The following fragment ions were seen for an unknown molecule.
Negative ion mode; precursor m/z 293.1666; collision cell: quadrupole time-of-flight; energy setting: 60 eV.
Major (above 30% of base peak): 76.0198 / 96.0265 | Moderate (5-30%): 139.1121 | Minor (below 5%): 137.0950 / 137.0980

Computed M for [M-H]-: 293.1666 + 1.0073 = 294.1739
Formula: C16H23FN2O2, -1.6 ppm, RDBE 6 (one of 15 candidates at 10 ppm).
Interpreting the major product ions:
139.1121 C9H15O-, loss of C7H7FN2O
96.0265 C5H3FN-, loss of C11H19NO2
76.0198 C5H2N-, loss of C11H20FNO2
Bond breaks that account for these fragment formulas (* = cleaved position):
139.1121 *C(CO)CC1CCCCC1
96.0265 *c1cncc(F)c1
76.0198 *c1cncc(*)c1
This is N-[2-(cyclohexylmethyl)-3-hydroxypropyl]-5-fluoropyridine-3-carboxamide (C16H23FN2O2): O=C(NCC(CO)CC1CCCCC1)c1cncc(F)c1
